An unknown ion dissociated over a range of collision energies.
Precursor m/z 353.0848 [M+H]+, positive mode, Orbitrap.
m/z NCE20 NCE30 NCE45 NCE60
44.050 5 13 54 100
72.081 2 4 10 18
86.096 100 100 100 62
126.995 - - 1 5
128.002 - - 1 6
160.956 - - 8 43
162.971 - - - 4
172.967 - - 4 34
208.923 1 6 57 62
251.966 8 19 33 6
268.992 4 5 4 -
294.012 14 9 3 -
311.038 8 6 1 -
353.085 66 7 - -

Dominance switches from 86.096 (C5H12N+) to 44.050 (C2H6N+) across the collision energy range.
For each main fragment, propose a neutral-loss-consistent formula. 294.012 C11H14Cl2NO2S+, 251.966 C8H8Cl2NO2S+, 208.923 C6H3Cl2O2S+, 86.096 C5H12N+, 72.081 C4H10N+, 44.050 C2H6N+. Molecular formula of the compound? C14H22Cl2N2O2S. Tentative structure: CC(C)NCCN(C(C)C)S(=O)(=O)c1ccc(Cl)cc1Cl.
